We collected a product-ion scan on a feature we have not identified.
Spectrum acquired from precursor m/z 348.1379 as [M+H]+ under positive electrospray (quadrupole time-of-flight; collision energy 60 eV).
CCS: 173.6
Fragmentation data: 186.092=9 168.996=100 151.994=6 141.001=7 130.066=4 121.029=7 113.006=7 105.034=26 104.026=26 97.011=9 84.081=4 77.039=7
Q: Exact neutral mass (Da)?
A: 347.1304
Q: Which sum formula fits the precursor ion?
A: C17H22N3O3S+
Q: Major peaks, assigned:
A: 186.092 C12H12NO+, 168.996 C7H5O3S+, 141.001 C6H5O2S+, 105.034 C7H5O+, 97.011 C5H5S+
Q: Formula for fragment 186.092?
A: C12H12NO+
Q: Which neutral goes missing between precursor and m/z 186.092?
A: C5H10N2O2S
Q: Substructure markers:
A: 105.034 = benzoyl; 77.039 = phenyl
Q: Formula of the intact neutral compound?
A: C17H21N3O3S
Q: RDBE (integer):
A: 9
Q: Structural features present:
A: amide, benzene ring, pyrrolidine, pyrazole
Q: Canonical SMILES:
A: CCS(=O)(=O)c1ccccc1C(=O)N1CCCC1Cn1cccn1
